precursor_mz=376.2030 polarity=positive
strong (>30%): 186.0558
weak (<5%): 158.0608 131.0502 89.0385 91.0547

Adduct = [M+H]+
Candidate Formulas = C21H30NO3P (-1.6 ppm), C13H26FN9OS (-2.1 ppm), C23H25N3O2 (+2.8 ppm), C12H27F2N5O6 (+7.4 ppm), C21H24F3N3 (+9.3 ppm); 59 CHNOPSFCl formulas within 10 ppm
Formula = C23H25N3O2
Fragments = 186.0558 C11H8NO2+; 158.0608 C10H8NO+
Smiles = Cn1cc(C(=O)N2CCCN(Cc3ccccc3)CC2)c2ccccc2c1=O
Instrument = Bruker timsTOF Pro 2
Collision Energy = 40 eV
Ccs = 191.4
